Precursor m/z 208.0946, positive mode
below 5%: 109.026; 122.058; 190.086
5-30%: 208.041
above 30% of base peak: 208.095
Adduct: [M+Na]+. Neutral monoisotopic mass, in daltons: 185.1052. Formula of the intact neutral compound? C9H15NO3. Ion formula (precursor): C9H15NNaO3+. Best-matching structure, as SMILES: CC(CC(=O)O)N1CCCCC1=O. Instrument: Orbitrap ID-X. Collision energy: NCE 20%.
